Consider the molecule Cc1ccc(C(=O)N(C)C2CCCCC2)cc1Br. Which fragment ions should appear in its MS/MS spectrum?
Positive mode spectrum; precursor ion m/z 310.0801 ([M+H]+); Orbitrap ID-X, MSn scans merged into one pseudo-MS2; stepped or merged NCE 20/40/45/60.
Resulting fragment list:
Abundant (> 30 %): 58.0286 / 89.0385 / 90.0463 / 168.9647 / 196.9597 / 228.0020 / 310.0802
Less abundant (5–30 %): 55.0541 / 63.0228 / 83.0852 / 91.0541 / 116.0493 / 209.9915
Low abundance (≤ 5 %): 92.0620 / 170.9804 / 186.9754
